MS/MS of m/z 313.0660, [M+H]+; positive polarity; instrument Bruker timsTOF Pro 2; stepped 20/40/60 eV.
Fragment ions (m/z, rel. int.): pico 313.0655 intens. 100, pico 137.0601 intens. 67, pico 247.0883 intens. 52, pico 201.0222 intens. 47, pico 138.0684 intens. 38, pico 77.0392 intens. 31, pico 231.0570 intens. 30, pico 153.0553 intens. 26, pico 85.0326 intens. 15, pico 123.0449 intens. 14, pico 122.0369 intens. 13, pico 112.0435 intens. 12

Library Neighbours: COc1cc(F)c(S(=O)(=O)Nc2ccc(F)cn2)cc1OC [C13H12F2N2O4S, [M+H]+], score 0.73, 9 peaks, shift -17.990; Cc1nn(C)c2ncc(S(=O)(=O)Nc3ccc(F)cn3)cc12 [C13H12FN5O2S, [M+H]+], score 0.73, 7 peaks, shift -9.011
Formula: C13H13FN2O4S
Groups: methoxy, sulfonamide, benzene ring, pyridine, aryl fluoride
Smiles: COc1ccc(S(=O)(=O)Nc2ccc(F)cn2)cc1OC
